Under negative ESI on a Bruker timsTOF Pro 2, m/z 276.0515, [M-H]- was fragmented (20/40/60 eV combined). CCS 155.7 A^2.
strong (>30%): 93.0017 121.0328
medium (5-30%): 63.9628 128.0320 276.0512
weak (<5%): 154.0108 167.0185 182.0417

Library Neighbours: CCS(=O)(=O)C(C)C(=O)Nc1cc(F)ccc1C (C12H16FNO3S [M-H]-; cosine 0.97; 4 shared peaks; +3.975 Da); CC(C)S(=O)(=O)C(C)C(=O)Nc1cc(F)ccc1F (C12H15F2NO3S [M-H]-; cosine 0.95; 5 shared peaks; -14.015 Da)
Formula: C11H13F2NO3S
Fragments: 154.0108 C7H2F2NO-, 128.0320 C6H4F2N-, 121.0328 C4H9O2S-, 93.0017 C2H5O2S-, 63.9628 O2S-
Groups: amide; sulfone; benzene ring; aryl fluoride
Smiles: CCS(=O)(=O)C(C)C(=O)Nc1ccc(F)c(F)c1
